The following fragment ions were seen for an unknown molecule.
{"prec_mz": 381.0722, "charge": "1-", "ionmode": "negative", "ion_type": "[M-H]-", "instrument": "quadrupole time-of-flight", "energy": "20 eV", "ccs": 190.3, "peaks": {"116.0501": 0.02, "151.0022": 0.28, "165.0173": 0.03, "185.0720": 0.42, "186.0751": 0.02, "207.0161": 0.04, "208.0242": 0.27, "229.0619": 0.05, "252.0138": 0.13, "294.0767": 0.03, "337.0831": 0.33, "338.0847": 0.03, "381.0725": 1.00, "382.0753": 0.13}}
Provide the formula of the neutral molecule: C20H15FN2O3S. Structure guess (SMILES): O=C(NC(Cc1c[nH]c2ccccc12)C(=O)O)c1cc2cc(F)ccc2s1. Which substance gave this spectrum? (2S)-2-[(5-fluoro-1-benzothiophen-2-yl)formamido]-3-(1H-indol-3-yl)propanoic acid.
